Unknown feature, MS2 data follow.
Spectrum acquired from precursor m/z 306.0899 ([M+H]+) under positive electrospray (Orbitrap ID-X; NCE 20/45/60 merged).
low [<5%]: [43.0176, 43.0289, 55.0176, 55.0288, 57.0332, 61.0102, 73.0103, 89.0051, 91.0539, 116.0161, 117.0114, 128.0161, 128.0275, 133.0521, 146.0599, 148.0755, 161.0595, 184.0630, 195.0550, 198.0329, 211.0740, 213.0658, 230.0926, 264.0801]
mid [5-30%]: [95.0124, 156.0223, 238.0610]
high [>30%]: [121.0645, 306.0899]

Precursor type [M+H]+; M(neutral) = 306.0899 - 1.0073 = 305.0826 Da.
25 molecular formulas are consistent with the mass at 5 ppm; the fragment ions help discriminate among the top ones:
C9H16ClN7OS +0.2 ppm, 87%
C8H16N7O2PS +0.8 ppm, 96%
C14H15N3O3S -2.6 ppm, 96%
Coverage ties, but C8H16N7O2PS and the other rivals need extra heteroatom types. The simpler C14H15N3O3S is right (-2.6 ppm; RDBE 9).
The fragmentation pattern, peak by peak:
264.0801 C12H14N3O2S+, loss of C2H2O
156.0223 C5H6N3OS+, loss of C9H10O2
128.0275 C4H6N3S+, loss of C10H10O3
121.0645 C8H9O+, loss of C6H7N3O2S; methoxybenzyl
43.0176 C2H3O+, loss of C12H13N3O2S
Fragments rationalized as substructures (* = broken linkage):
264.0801 *CSc1nc(=O)c(Cc2ccc(OC)cc2)n[nH]1
156.0223 *CSc1nc(=O)c(C*)n[nH]1
121.0645 *Cc1ccc(OC)cc1
These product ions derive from COc1ccc(Cc2n[nH]c(SCC(C)=O)nc2=O)cc1, molecular formula C14H15N3O3S.
